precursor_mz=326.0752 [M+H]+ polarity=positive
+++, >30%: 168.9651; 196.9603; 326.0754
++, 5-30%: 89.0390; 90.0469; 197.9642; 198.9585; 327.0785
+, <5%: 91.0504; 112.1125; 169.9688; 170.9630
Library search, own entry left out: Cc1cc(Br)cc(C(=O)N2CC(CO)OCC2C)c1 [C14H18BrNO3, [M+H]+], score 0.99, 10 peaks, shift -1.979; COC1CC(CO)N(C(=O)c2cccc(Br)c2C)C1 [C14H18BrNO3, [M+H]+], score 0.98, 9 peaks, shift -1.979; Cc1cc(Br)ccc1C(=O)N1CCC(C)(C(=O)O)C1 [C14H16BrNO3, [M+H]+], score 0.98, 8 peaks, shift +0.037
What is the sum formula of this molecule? C15H20BrNO2
Identify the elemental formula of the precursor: C15H21BrNO2+
Annotated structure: Cc1cc(Br)cc(C(=O)N2CCC(C)(CO)CC2)c1
Compound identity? [1-(3-bromo-5-methylbenzoyl)-4-methylpiperidin-4-yl]methanol
Which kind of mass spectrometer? Bruker timsTOF Pro 2
Energy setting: 20/40/60 eV combined
Collision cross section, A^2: 171.3
